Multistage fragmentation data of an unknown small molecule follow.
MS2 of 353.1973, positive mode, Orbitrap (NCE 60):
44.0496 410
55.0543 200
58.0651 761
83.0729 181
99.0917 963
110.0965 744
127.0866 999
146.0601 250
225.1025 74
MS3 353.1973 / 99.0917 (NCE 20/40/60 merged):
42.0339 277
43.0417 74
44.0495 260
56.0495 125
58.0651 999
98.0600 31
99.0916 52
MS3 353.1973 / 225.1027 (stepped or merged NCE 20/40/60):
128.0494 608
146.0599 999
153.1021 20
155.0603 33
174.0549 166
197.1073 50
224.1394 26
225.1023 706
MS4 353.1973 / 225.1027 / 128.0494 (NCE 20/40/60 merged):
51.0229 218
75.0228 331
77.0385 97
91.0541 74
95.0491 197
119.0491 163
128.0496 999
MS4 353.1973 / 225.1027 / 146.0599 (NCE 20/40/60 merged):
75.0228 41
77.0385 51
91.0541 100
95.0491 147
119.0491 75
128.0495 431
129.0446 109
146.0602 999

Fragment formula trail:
C20H25N4O2+, minus C15H14N2O2 gives C5H11N2+
C20H25N4O2+, minus C6H12N2O gives C14H13N2O+, minus C5H7NO gives C9H6N+
C20H25N4O2+, minus C6H12N2O gives C14H13N2O+, minus C5H5N gives C9H8NO+
Adduct: [M+H]+
Formula: C20H24N4O2
Smiles: CN1CCC(N2CCC(NC(=O)c3nccc4ccccc34)CC2)C1=O
